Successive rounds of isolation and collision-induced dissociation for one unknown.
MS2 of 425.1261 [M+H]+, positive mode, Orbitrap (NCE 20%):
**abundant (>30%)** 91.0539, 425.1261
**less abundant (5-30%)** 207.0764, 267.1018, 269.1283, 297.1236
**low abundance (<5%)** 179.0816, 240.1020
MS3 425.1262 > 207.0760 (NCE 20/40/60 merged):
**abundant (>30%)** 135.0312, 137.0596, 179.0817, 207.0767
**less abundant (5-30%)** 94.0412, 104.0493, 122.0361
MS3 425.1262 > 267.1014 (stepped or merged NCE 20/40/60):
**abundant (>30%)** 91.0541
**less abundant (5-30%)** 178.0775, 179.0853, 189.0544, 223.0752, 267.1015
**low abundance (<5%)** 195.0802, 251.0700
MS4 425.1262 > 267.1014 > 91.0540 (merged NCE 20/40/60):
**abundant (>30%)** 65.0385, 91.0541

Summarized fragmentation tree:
C23H22ClN2O4+ -(C13H11ClO)-> C10H11N2O3+
Question: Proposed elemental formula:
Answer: C23H21ClN2O4
Question: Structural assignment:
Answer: COc1cccc(C=NNC(=O)COc2ccc(Cl)cc2)c1OCc1ccccc1
